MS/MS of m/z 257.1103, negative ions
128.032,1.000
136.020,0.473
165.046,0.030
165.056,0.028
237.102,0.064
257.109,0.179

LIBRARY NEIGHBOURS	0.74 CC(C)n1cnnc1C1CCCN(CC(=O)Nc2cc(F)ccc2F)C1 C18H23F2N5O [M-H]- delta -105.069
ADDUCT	[M-H]-
FORMULA	C12H16F2N2O2
FRAGMENTS	237.102 C12H14FN2O2-, 136.020 C7H3FNO-, 128.032 C6H4F2N-
NEUTRAL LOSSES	FH (hydrogen fluoride) to 237.102
RDBE	5
SMILES	CC(C)(CO)NCC(=O)Nc1ccc(F)cc1F
NAME	N-(2,4-difluorophenyl)-2-[(1-hydroxy-2-methylpropan-2-yl)amino]acetamide
INSTRUMENT	Bruker timsTOF Pro 2
COLLISION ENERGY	20 eV
CCS	156.6
